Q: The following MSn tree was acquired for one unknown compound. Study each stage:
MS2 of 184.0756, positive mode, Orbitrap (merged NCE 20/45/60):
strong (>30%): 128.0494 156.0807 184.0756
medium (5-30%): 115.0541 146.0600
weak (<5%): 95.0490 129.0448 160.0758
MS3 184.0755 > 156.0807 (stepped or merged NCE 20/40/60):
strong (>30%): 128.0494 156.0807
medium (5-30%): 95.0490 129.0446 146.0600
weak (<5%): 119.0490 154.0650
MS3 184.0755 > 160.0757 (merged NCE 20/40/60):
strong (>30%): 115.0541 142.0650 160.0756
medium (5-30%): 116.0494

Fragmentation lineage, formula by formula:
C12H10NO+ -(CO)-> C11H10N+
C12H10NO+ -(C2)-> C10H10NO+
Adduct	[M+H-H2O]+
Formula	C12H11NO2
Name	2-quinolinepropanoic acid
Smiles	O=C(O)CCc1ccc2ccccc2n1
